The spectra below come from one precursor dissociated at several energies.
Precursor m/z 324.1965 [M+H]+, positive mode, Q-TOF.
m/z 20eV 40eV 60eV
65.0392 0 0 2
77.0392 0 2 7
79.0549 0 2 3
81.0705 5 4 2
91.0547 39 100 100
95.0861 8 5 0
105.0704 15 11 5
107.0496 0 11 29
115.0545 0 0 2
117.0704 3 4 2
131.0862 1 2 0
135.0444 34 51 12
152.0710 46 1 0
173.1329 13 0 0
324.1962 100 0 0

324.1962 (C21H26NO2+) dominates at low energy and 91.0547 (C7H7+) at high energy.
Fragments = 173.1329 C13H17+; 152.0710 C8H10NO2+; 135.0444 C8H7O2+; 107.0496 C7H7O+; 105.0704 C8H9+; 91.0547 C7H7+
Formula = C21H25NO2
Smiles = O=C(O)c1ccc(CNC2CCCCC2Cc2ccccc2)cc1
Name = 4-{[(2-benzylcyclohexyl)amino]methyl}benzoic acid
